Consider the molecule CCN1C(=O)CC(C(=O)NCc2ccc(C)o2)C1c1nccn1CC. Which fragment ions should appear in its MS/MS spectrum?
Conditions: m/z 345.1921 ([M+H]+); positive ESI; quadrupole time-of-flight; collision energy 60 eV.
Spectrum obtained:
"mass","relative abundance"
"69.0457","5"
"95.0497","100"
"97.0768","13"
"107.0610","11"
"121.0765","3"
"133.0766","4"
"135.0921","16"
"137.0713","3"
Ion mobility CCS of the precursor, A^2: 188.2
